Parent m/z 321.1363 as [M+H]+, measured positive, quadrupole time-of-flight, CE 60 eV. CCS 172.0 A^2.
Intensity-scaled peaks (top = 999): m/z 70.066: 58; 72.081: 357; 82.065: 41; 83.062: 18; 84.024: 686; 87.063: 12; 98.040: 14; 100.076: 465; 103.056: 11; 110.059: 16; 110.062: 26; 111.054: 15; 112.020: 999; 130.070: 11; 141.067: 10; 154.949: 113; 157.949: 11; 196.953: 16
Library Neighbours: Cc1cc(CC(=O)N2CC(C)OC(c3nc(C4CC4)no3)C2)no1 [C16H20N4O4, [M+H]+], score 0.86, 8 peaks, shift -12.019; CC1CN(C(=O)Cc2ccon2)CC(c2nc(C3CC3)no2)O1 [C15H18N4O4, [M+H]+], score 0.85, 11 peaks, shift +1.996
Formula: C15H17FN4O3
Fragments: 112.020 C5H3FNO+, 100.076 C5H10NO+, 84.024 C4H3FN+
Smiles: CC1CN(C(=O)c2cc(F)c[nH]2)CC(c2nc(C3CC3)no2)O1
Name: (2R,6R)-2-(3-cyclopropyl-1,2,4-oxadiazol-5-yl)-4-(4-fluoro-1H-pyrrole-2-carbonyl)-6-methylmorpholine
